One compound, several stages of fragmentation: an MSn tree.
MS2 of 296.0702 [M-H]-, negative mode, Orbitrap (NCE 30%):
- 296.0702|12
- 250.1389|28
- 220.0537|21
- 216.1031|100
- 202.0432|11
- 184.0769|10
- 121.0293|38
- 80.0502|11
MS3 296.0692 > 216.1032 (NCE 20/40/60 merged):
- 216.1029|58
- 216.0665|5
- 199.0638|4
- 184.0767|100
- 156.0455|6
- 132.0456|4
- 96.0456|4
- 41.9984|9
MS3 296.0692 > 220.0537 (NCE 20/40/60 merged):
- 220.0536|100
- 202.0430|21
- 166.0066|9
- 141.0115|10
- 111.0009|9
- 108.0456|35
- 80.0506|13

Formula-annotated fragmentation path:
C14H15ClNO4- -(CHClO2)-> C13H14NO2-
C14H15ClNO4- -(C2H4O3)-> C12H11ClNO-
Formula	C14H16ClNO4
Smiles	c1(Cl)cc(C(=O)O)ccc1C(=O)N1CCC(OC)CC1
